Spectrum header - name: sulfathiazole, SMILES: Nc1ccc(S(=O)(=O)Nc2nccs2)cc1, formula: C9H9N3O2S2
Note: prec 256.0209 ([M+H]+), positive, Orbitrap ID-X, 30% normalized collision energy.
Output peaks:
mass_to_charge <- c(68.0493, 92.0493, 101.0167, 108.0443, 110.0599, 120.0556, 156.0112)
y <- c(3, 47, 11, 63, 8, 2, 100)
